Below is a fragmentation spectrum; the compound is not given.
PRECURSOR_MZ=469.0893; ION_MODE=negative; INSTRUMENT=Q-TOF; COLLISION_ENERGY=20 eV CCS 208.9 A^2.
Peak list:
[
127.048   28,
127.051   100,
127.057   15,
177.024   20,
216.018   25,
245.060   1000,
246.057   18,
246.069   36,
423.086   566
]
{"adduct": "[M+HCOO]-", "formula": "C19H21FN2O4S2", "smiles": "CCN(CC(=O)NC1CCS(=O)(=O)C1)C(=O)c1ccc(-c2ccc(F)cc2)s1"}
